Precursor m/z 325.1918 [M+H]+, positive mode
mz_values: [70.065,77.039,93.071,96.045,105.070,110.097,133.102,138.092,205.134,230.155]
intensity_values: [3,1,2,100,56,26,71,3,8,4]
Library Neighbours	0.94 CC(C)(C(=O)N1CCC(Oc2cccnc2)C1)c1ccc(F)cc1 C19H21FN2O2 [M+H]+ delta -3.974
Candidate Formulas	C14H30Cl2N4 (-0.7 ppm), C20H24N2O2 (+2.3 ppm), C18H29O3P (-2.8 ppm), C10H25FN8OS (-3.3 ppm), C13H21FN8O (+7.1 ppm); 27 CHNOPSFCl formulas within 10 ppm
Formula	C20H24N2O2
Fragments	230.155 C15H20NO+; 205.134 C12H17N2O+; 138.092 C8H12NO+; 133.102 C10H13+; 110.097 C7H12N+; 96.045 C5H6NO+
Diagnostic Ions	70.065 = pyrrolinium (proline/pyrrolidine immonium)
Groups	amide; benzene ring; pyridine; pyrrolidine
Smiles	Cc1ccccc1C(C)(C)C(=O)N1CCC(Oc2cccnc2)C1
Instrument	Bruker timsTOF Pro 2
Collision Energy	40 eV
Ccs	177.9
